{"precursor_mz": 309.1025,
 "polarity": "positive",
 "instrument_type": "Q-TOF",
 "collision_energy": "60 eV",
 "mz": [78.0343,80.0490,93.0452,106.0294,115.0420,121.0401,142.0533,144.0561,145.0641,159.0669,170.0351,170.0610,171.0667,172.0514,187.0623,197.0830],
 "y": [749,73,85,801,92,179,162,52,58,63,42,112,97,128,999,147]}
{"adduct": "[M+H]+", "formula": "C13H16N4O3S", "smiles": "CCS(=O)(=O)CCn1ccc(NC(=O)c2cccnc2)n1", "name": "N-{1-[2-(ethanesulfonyl)ethyl]-1H-pyrazol-3-yl}pyridine-3-carboxamide"}
